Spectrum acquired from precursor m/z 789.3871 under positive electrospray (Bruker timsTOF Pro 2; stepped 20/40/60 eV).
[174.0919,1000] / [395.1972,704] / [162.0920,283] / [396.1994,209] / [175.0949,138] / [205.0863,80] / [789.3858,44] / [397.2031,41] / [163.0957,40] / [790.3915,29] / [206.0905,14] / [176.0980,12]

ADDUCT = [2M+H]+
FORMULA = C23H26N2O4
SMILES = O=C(NCc1ccc(N2CCCC2=O)cc1)c1ccc(OCC2CCCO2)cc1
